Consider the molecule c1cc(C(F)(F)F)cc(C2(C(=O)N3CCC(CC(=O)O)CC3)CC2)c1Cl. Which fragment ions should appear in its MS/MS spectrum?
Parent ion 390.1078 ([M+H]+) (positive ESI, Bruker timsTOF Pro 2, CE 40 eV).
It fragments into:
m/z = 81.070 82.065 85.065 152.071 164.044 183.042 184.050 193.003 199.013 219.019 362.113
Height = 8 12 9 9 5 20 16 7 13 100 11
CCS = 181.4
